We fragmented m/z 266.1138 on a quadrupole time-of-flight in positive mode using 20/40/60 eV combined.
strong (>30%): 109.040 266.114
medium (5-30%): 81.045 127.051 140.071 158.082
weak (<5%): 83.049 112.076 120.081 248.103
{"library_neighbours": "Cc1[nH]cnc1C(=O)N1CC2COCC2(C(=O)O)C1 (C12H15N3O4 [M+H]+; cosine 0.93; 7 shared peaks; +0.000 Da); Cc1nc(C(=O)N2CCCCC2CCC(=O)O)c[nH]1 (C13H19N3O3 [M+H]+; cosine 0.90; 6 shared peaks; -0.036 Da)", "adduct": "[M+H]+", "formula": "C12H15N3O4", "fragments": "248.103 C12H14N3O3+, 158.082 C7H12NO3+, 140.071 C7H10NO2+, 112.076 C6H10NO+, 109.040 C5H5N2O+, 81.045 C4H5N2+", "smiles": "C(=O)(O)C12COCC1CN(C(=O)c1c[nH]c(C)n1)C2"}
